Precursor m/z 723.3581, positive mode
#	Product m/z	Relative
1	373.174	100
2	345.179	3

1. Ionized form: [2M+Na]+
2. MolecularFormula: C18H26N2O5
3. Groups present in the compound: amide, lactam, alcohol, methoxy, benzene ring
4. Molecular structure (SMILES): COc1cc(CN(C)C(=O)CN2CCCCC(O)C2=O)cc(OC)c1
5. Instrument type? Bruker timsTOF Pro 2
6. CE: stepped 20/40/60 eV
7. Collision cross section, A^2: 256.7
